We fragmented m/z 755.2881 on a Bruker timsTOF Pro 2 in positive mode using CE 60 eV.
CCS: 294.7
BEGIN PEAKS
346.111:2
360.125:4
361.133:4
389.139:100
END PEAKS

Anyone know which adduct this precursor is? [2M+Na]+. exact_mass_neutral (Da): 366.1492. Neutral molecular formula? C20H19FN4O2. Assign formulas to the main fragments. 389.139 C20H19FN4NaO2+.
